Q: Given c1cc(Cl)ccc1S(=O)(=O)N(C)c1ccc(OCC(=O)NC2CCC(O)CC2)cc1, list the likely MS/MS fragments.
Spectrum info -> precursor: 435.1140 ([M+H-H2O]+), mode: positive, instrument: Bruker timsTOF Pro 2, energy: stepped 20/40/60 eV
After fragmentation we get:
- strong (30-100%): 435.114	179.082	122.061	81.070
- medium (5-30%): 355.052	79.054	139.099	138.092	259.144	310.030	110.097	106.065	111.000	107.073	134.060
CCS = 207.6
